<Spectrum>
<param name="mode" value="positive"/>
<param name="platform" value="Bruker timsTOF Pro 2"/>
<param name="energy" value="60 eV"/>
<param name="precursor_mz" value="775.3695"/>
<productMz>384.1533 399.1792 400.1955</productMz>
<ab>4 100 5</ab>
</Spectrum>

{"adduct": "[2M+Na]+", "formula": "C22H24N4O2"}
